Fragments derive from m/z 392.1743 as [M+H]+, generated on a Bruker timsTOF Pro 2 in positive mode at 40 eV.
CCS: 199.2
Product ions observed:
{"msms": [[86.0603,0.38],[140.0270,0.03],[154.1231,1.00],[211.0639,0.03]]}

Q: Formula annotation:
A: C20H26ClN3O3
Q: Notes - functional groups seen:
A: amide; lactam; tertiary amine; benzene ring; morpholine; aryl chloride
Q: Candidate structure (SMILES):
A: O=C(NC1CCN(c2ccc(Cl)cc2)C1=O)C1COCCN1C1CCCC1
